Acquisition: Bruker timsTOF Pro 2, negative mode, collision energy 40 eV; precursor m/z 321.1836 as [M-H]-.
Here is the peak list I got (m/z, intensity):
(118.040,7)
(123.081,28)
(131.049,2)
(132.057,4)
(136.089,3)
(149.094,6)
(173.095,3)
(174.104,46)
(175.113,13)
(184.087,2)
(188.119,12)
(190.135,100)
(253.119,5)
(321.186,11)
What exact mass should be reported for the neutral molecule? 322.1906
Molecular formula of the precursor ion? C18H21N6-
Major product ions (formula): 253.119 C13H13N6-; 190.135 C11H16N3-; 188.119 C11H14N3-; 175.113 C10H13N3-; 174.104 C10H12N3-; 149.094 C8H11N3-; 123.081 C6H9N3-; 118.040 C6H4N3-
Ion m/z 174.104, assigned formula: C10H12N3-
If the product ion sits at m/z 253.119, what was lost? C5H8
Empirical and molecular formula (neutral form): C18H22N6
Rings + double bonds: 11
functional_groups: aniline nitrogen, nitrile, pyridine, pyrrolidine
Structure, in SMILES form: CC(C)c1n[nH]c(C2CN(c3cnccc3C#N)CC2C2CC2)n1
